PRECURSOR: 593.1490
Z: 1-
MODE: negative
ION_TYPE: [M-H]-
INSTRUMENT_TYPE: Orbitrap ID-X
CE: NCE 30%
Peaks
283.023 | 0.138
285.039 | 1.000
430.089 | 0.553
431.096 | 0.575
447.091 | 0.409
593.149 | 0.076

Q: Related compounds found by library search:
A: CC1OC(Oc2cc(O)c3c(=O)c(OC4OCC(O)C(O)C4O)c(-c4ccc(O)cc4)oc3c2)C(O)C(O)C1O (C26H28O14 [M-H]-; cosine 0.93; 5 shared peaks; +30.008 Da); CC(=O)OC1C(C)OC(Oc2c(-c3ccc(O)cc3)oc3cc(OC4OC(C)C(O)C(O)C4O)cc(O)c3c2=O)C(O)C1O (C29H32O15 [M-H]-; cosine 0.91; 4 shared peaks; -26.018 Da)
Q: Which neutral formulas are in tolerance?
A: C25H29F3O13 (+0.4 ppm), C26H37Cl2FN2O4S2 (+1.2 ppm), C27H30O15 (-3.7 ppm), C20H29F2N8O7PS (-3.8 ppm), C20H35F5O10S2 (-4.9 ppm); 451 CHNOPSFCl formulas within 5 ppm
Q: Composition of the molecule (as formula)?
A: C27H30O15
Q: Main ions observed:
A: 431.096 C21H19O10-; 430.089 C21H18O10-; 285.039 C15H9O6-
Q: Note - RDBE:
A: 13
Q: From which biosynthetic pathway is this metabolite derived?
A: Shikimates and Phenylpropanoids; Flavonoids
Q: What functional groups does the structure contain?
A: phenol, alcohol, glycoside, benzene ring
Q: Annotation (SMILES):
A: CC1OC(Oc2cc(O)c3c(=O)c(OC4OC(CO)C(O)C(O)C4O)c(-c4ccc(O)cc4)oc3c2)C(O)C(O)C1O
Q: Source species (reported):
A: Vicia faba, Arabidopsis thaliana, Sinocrassula indica, Cleome droserifolia and 7 more
